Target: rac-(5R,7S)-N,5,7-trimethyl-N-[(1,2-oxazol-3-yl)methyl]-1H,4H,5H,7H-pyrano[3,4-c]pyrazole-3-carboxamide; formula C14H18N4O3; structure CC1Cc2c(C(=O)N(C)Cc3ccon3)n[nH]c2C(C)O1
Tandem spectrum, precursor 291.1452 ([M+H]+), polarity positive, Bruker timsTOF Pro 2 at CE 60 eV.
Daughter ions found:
67.018 [49], 77.039 [33], 80.049 [19], 135.056 [100], 179.082 [7]
Collision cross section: 167.1
